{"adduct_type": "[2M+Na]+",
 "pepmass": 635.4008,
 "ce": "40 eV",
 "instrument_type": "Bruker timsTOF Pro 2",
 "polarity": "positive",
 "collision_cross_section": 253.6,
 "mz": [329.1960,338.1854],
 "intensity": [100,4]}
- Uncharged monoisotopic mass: 306.2056
- Top-ranked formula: C16H26N4O2
